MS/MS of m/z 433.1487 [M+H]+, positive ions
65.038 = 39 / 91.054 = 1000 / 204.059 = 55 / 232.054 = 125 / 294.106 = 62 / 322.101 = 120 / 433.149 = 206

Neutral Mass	432.1420
Formula	C24H21FN4OS
Precursor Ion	C24H22FN4OS+
Smiles	O=C(CSc1nnc(Cc2ccccc2)n1Cc1ccccc1)Nc1ccc(F)cc1
Instrument	Orbitrap ID-X
Collision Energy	NCE 20/30/60 merged
